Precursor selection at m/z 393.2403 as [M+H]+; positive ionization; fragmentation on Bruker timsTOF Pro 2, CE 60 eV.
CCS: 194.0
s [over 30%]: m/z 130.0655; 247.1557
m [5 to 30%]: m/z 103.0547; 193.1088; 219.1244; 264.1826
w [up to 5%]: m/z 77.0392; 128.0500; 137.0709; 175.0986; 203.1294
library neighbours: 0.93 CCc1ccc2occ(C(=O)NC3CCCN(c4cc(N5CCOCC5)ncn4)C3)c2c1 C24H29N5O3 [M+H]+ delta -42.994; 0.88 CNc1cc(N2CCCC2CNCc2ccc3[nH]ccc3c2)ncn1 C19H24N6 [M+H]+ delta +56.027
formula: C22H28N6O
fragments: 264.1826 C13H22N5O+; 247.1557 C13H19N4O+; 219.1244 C11H15N4O+; 193.1088 C9H13N4O+; 130.0655 C9H8N+; 77.0392 C6H5+
diagnostic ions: 77.0392 = phenyl
groups: secondary amine, benzene ring, indole, piperidine, morpholine, pyrimidine
smiles: c1cc(CNC2CCCN(c3cc(N4CCOCC4)ncn3)C2)c2[nH]ccc2c1
